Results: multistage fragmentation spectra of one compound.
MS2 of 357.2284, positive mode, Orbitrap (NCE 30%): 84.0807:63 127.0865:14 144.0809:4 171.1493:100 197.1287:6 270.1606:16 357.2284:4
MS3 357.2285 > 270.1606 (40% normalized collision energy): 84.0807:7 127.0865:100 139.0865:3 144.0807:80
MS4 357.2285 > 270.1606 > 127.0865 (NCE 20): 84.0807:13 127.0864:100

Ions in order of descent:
C20H29N4O2+ -(C4H9NO)-> C16H20N3O+ -(C10H9N)-> C6H11N2O+
Adduct:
[M+H]+
What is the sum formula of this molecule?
C20H28N4O2
Proposed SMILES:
O=C(NCCc1c[nH]c2ccccc12)N1CCCC1CN1CCOCC1
